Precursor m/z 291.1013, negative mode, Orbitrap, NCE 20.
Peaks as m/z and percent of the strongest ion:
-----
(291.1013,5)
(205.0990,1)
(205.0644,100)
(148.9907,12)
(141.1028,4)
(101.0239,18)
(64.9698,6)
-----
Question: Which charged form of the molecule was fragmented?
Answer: [M-H]-
Question: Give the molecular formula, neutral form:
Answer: C11H20N2O5S
Question: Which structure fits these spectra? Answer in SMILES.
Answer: OC(=O)CCCS(=O)(=O)N1CCCN(C(C)=O)CC1
